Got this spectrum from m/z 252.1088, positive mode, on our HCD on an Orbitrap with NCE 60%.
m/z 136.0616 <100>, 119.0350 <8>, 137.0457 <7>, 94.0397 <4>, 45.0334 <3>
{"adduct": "[M+H]+", "formula": "C10H13N5O3", "precursor_ion": "C10H14N5O3+", "fragments": "136.0616 C5H6N5+; 119.0350 C5H3N4+", "class": "Purine nucleosides / Purine 2-deoxyribonucleosides", "smiles": "Nc1ncnc2c1ncn2C1CC(O)C(CO)O1", "name": "2'-deoxyadenosine", "reported_from": "Homo sapiens, Escherichia coli, Ctenodiscus crispatus"}
